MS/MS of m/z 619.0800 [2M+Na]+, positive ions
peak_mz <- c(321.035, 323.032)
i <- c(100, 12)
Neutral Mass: 298.0446
Formula: C12H14N2O3S2
Instrument: Bruker timsTOF Pro 2
Collision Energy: 40 eV
Ccs: 239.6
